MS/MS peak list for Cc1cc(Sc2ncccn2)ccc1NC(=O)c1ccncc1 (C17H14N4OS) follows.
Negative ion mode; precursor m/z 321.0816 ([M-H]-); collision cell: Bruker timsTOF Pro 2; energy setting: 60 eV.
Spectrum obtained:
164.0180(100.0%),
136.0231(35.8%),
78.0354(19.5%),
224.0409(5.5%),
134.9996(4.9%)
